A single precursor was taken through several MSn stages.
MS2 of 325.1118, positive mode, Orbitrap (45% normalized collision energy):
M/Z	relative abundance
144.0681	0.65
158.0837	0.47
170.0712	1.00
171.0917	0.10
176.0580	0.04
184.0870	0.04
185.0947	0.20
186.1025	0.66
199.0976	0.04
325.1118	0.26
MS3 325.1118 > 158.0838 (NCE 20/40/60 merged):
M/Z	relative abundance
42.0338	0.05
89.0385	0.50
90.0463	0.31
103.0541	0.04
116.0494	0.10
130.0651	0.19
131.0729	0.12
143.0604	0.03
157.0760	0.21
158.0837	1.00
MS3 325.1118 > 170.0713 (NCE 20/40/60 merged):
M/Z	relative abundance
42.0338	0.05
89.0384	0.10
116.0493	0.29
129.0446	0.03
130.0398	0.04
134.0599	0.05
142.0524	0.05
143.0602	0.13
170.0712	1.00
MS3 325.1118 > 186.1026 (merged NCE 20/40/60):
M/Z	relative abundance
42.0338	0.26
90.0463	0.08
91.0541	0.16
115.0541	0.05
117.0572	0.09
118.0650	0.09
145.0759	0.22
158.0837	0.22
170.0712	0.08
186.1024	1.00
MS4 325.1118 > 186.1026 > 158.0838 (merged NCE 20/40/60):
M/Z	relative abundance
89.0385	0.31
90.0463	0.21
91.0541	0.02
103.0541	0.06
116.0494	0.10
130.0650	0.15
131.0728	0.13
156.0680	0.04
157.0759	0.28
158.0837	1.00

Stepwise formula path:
C17H17N4OS+ -(C7H7N2OS)-> C10H10N2+
C17H17N4OS+ -(C7H9NOS)-> C10H8N3+
C17H17N4OS+ -(C6H5NOS)-> C11H12N3+ -(CH2N)-> C10H10N2+
Adduct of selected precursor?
[M+H]+
What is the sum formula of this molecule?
C17H16N4OS
Canonical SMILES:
C(=O)(Cc1cccs1)NN=C(C)c1ccc(-n2ccnc2)cc1
